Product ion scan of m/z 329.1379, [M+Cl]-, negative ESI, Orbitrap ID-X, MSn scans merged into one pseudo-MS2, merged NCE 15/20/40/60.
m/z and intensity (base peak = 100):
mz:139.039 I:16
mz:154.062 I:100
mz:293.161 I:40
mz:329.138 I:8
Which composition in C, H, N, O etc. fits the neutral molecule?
C14H22N4O3
Structure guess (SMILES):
N(C(=O)NCC1(C(C)C)CC1)c1cc(C(=O)OC)nn1C
